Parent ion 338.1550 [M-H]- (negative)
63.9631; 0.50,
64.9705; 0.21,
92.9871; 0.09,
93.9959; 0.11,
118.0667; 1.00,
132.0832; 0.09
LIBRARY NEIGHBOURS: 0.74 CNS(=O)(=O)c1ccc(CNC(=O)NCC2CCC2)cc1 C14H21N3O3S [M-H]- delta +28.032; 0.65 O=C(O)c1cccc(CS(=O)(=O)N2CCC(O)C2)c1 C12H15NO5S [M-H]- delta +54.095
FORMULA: C16H25N3O3S
FRAGMENTS: 132.0832 C9H10N-, 118.0667 C8H8N-, 93.9959 CH4NO2S-, 64.9705 HO2S-, 63.9631 O2S-
RDBE: 6
GROUPS: sulfonamide; urea; benzene ring
SMILES: CNS(=O)(=O)Cc1ccc(CNC(=O)NC2CCCCC2)cc1
NAME: 1-cyclohexyl-3-({4-[(methylsulfamoyl)methyl]phenyl}methyl)urea
INSTRUMENT: Bruker timsTOF Pro 2
COLLISION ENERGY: 60 eV
CCS: 178.0
